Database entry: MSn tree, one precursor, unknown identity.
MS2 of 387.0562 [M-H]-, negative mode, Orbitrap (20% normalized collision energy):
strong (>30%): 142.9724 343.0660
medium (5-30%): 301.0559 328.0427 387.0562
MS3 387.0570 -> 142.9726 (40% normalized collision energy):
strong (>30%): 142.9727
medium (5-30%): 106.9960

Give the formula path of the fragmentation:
C19H16ClN2O3S- -(C13H12N2O3)-> C6H4ClS-
Formula: C19H17ClN2O3S
Smiles: CC(=O)Nc1cccc2c1c(Sc1ccc(Cl)cc1)c(C)n2CC(=O)O
